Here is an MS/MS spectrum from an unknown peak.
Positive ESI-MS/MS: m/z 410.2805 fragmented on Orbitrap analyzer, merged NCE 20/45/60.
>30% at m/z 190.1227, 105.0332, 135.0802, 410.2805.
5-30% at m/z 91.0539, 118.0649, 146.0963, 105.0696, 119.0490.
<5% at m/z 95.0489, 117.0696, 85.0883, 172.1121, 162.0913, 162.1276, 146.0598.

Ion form [M+H]+; neutral M computed as 410.2805 - 1.0073 = 409.2732.
17 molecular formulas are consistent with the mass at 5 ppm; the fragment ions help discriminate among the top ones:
C25H35N3O2 +0.7 ppm, 100%
C22H36FN3O3 -2.1 ppm, 100%
C23H40NO3P -3.3 ppm, 100%
Rather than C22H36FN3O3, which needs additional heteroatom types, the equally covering C25H35N3O2 is selected (+0.7 ppm, RDBE 10).
Formulas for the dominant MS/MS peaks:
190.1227 C12H16NO+, loss of C13H20N2O
135.0802 C9H11O+, loss of C16H25N3O
118.0649 C8H8N+, loss of C17H28N2O2
105.0332 C7H5O+, loss of C18H31N3O; benzoyl
91.0539 C7H7+, loss of C18H29N3O2; benzyl/tropylium
Match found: C25H35N3O2 / CCN(CC)Cc1ccc(C(=O)N(CCc2ccccc2OC)C2CCNC2)cc1
